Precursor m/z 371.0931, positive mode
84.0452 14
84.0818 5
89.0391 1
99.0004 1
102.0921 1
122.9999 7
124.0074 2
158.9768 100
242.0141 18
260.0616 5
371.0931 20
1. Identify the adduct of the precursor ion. [M+H]+
2. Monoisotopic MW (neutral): 370.0851
3. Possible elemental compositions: C11H17F3N6OS2 (+0.2 ppm), C17H20Cl2N2O3 (+2.0 ppm), C9H21Cl2FN4O6 (+9.7 ppm); 155 CHNOPSFCl formulas within 10 ppm
4. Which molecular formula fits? C17H20Cl2N2O3
5. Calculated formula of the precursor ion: C17H21Cl2N2O3+
6. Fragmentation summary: 260.0616 C12H16Cl2NO+, 242.0141 C11H10Cl2NO+, 158.9768 C7H5Cl2+, 122.9999 C7H4Cl+, 84.0452 C4H6NO+
7. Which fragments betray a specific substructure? 84.0818 = tetrahydropyridinium (piperidine type)
8. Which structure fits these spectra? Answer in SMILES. O=C1CCC(C(=O)N2CCC(OCc3ccc(Cl)c(Cl)c3)CC2)N1
9. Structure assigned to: 5-{4-[(3,4-dichlorophenyl)methoxy]piperidine-1-carbonyl}pyrrolidin-2-one
10. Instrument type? Bruker timsTOF Pro 2
11. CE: stepped 20/40/60 eV
12. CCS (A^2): 185.9
